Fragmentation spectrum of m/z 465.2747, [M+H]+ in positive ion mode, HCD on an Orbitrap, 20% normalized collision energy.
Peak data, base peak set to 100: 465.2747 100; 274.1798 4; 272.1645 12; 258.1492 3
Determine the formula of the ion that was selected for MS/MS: C28H37N2O4+. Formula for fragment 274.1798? C17H24NO2+. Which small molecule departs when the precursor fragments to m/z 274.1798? C11H13NO2. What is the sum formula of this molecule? C28H36N2O4. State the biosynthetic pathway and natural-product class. Alkaloids / Tyrosine alkaloids. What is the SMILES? C1CN2CC(CC)C(CC3=NCCc4cc(O)c(OC)cc43)CC2c2cc(OC)c(OC)cc21. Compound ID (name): Psychotrine. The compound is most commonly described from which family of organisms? Rubiaceae.
